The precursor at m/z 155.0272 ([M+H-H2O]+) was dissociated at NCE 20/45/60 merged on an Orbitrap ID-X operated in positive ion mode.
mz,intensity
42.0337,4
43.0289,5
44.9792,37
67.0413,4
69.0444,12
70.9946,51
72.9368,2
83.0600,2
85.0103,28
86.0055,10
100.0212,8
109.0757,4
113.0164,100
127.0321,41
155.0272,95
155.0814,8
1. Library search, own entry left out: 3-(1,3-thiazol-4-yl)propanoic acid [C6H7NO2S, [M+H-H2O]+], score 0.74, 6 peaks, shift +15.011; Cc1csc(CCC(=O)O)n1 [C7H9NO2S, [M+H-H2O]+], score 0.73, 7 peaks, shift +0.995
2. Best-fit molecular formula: C6H8N2O2S
3. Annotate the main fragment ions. 127.0321 C5H7N2S+; 113.0164 C4H5N2S+; 100.0212 C4H6NS+; 86.0055 C3H4NS+
4. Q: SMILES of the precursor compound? Nc1nc(CCC(=O)O)cs1
5. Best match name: 3-(2-amino-1,3-thiazol-4-yl)propanoic acid
